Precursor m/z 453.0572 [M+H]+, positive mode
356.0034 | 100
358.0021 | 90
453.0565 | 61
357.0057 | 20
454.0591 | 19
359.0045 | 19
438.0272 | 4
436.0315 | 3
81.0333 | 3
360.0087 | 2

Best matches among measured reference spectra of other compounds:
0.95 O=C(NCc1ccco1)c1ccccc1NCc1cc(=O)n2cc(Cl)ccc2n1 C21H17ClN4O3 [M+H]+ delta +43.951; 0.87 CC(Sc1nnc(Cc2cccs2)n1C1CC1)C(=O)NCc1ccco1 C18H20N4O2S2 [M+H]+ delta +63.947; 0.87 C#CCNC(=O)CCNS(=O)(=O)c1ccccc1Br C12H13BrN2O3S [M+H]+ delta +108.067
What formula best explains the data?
C21H17BrN4O3
Peak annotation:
436.0315 C21H15BrN3O3+; 356.0034 C16H11BrN3O2+
Compound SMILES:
O=C(NCc1ccco1)c1ccccc1NCc1cc(=O)n2cc(Br)ccc2n1
Which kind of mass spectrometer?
Bruker timsTOF Pro 2
CE:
20 eV
CCS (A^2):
198.3
